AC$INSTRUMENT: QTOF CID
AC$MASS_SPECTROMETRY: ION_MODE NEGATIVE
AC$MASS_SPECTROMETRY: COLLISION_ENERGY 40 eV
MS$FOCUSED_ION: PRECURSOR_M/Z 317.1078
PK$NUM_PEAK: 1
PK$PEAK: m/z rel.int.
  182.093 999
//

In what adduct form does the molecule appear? [M-H]-. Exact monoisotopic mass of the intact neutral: 318.1150. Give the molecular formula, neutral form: C15H18N4O2S. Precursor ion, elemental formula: C15H17N4O2S-. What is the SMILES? O=C(Nc1nc(-c2ccccc2)ns1)N1CCC(CO)CC1. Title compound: 4-(hydroxymethyl)-N-(3-phenyl-1,2,4-thiadiazol-5-yl)piperidine-1-carboxamide.
